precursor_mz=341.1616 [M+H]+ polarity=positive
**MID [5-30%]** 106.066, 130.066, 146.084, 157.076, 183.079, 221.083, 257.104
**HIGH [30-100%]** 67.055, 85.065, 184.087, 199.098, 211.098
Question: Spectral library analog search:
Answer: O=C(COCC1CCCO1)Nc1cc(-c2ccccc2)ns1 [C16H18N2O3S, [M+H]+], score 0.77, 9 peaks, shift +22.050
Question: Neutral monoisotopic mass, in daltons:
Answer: 340.1535
Question: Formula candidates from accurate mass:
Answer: C17H28Cl2F2 (+2.1 ppm), C18H20N4O3 (+2.3 ppm), C18H23ClF2N2 (+7.5 ppm), C11H25N4O6P (+9.3 ppm); 48 CHNOPSFCl formulas within 10 ppm
Question: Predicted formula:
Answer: C18H20N4O3
Question: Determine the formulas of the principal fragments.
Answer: 257.104 C13H13N4O2+, 221.083 C13H9N4+, 211.098 C12H11N4+, 199.098 C11H11N4+, 184.087 C11H10N3+, 157.076 C10H9N2+, 85.065 C5H9O+, 67.055 C5H7+
Question: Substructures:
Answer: amide; nitrile; benzene ring; pyrazole
Question: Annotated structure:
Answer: Cc1c(C#N)nn(-c2ccccc2)c1NC(=O)COCC1CCCO1
Question: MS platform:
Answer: Bruker timsTOF Pro 2
Question: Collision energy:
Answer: 40 eV
Question: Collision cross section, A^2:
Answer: 258.4
